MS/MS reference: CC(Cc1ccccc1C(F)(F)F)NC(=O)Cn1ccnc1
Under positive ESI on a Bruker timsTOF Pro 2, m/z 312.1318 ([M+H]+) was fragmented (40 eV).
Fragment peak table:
69.0447 90 [C3H5N2+]
81.0447 14 [C4H5N2+]
82.0524 12 [C4H6N2+]
109.0401 16 [C5H5N2O+]
126.0664 24 [C5H8N3O+]
144.0807 8 [C10H10N+]
147.0609 33 [C10H8F+]
159.0420 100 [C8H6F3+]
164.0872 22 [C10H11FN+]
167.0675 20
179.0669 10
187.0735 5 [C10H10F3+]
196.0942 8
199.0737 15
216.1001 6 [C11H13F3N+]
312.1309 27 [C15H17F3N3O+]
